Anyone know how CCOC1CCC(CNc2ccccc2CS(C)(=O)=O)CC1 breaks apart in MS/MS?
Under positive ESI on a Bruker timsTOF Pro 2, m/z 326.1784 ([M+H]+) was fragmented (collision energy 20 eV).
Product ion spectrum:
faint (<5%) | 95.086 [C7H11+]	158.097 [C11H12N+]	120.081 [C8H10N+]
moderate (5-30%) | 326.180 [C17H28NO3S+]	280.138 [C15H22NO2S+]
intense (>30%) | 200.144 [C14H18N+]	246.186 [C16H24NO+]
Ion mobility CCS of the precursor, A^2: 183.0
